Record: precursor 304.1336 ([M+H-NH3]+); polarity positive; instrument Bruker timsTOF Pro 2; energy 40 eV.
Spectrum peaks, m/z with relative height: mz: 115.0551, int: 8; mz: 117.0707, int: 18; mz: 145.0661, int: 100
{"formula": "C20H20N2O2", "rdbe": "12", "smiles": "NC(=O)C1Cc2ccccc2CN1C(=O)c1ccc2c(c1)CCC2"}
